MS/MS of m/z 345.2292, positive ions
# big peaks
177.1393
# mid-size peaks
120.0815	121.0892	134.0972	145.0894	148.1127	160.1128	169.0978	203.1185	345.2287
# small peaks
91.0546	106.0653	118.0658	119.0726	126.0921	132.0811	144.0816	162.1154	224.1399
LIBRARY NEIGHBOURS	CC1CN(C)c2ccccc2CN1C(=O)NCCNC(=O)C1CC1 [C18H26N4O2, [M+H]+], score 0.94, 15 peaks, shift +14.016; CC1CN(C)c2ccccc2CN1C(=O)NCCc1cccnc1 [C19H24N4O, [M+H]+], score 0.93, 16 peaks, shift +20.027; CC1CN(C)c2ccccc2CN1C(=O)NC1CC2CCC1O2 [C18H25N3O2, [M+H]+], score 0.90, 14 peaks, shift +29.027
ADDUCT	[M+H]+
FORMULA	C19H28N4O2
PRECURSOR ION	C19H29N4O2+
FRAGMENTS	177.1393 C11H17N2+; 160.1128 C11H14N+; 134.0972 C9H12N+
SMILES	CC1CN(C)c2ccccc2CN1C(=O)NCC1CCN(C)C(=O)C1
INSTRUMENT	Bruker timsTOF Pro 2
COLLISION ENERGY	stepped 20/40/60 eV
CCS	175.4
